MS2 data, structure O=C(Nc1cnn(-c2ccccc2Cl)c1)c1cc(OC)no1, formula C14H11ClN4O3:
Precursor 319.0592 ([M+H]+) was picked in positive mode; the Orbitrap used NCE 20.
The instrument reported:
MZ = [98.024,100.039,126.019,138.011,180.984,182.056,319.059];
height = [3,9,29,7,5,13,100];
assignment = ["C4H4NO2+","C4H6NO2+","C5H4NO3+","","","","C14H12ClN4O3+"]
